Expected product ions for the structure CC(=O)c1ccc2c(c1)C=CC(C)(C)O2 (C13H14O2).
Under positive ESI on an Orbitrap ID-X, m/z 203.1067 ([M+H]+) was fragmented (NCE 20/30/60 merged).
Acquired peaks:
strong (>30%): 43.018 161.096 203.106
weak (<5%): 91.054 107.049
